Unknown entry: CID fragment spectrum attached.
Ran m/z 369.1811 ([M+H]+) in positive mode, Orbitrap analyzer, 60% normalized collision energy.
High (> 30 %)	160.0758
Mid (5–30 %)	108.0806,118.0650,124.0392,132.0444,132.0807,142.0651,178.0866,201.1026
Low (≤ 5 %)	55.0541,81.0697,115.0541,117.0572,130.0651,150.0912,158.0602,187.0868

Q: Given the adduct [M+H]+, what is the neutral mass? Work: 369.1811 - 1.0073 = 368.1738 Da.
Candidates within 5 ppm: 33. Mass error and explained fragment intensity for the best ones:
C21H24N2O4 +0.6 ppm, 100%
C14H24N8O2S -1.3 ppm, 100%
C18H25FN2O5 -2.5 ppm, 100%
C16H25ClN6O2 +2.9 ppm, 100%
Rather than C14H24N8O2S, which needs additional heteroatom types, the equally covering C21H24N2O4 is selected (+0.6 ppm, RDBE 11).
Formulas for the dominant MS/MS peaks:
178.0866 C10H12NO2+, loss of C11H13NO2
160.0758 C10H10NO+, loss of C11H15NO3
142.0651 C10H8N+, loss of C11H17NO4
132.0807 C9H10N+, loss of C12H15NO4
132.0444 C8H6NO+, loss of C13H19NO3
Top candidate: Mitraphylline, C21H24N2O4, SMILES COC(=O)C1=COC(C)C2CN3CCC4(C(=O)Nc5ccccc54)C3CC12
Remember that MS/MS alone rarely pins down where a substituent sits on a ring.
